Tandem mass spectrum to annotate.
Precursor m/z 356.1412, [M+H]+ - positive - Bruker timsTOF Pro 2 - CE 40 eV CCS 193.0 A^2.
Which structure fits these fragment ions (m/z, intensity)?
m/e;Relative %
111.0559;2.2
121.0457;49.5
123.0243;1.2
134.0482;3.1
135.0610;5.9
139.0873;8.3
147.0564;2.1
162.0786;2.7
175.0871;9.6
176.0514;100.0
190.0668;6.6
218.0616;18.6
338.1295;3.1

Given [M+H]+, one obtains M = 356.1412 - 1.0073 = 355.1339 Da.
Of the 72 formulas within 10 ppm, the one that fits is C19H18FN3O3 (+2.0 ppm, RDBE 12).
Taking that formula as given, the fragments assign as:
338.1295 C19H17FN3O2+, loss of water (H2O)
218.0616 C12H9FNO2+, loss of C7H10N2O
190.0668 C11H9FNO+, loss of C8H10N2O2
176.0514 C10H7FNO+, loss of C9H12N2O2
175.0871 C10H11N2O+, loss of C9H8FNO2
These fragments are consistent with N-(1-ethyl-6-oxo-1,6-dihydropyridin-3-yl)-3-[5-(4-fluorophenyl)-1,3-oxazol-2-yl]propanamide, C19H18FN3O3 (CCn1cc(NC(=O)CCc2ncc(-c3ccc(F)cc3)o2)ccc1=O).
